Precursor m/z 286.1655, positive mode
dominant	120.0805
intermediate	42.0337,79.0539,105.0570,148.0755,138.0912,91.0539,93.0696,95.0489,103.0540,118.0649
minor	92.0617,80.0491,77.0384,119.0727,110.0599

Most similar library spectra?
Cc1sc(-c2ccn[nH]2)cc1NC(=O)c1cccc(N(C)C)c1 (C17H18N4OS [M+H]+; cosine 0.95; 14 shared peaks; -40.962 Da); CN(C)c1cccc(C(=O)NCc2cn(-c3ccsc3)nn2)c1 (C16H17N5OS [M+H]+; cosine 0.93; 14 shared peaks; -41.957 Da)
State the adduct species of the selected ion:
[M+H]+
Formula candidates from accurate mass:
C14H23NO5 (+2.1 ppm), C15H19N5O (-2.6 ppm), C7H21ClFN9 (-3.6 ppm); 7 CHNOPSFCl formulas within 5 ppm
Q: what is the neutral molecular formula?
C15H19N5O
Assigned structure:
Cc1nnc(NC(=O)c2cccc(N(C)C)c2)n1C1CC1
Instrument:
Orbitrap ID-X
CE:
NCE 60%
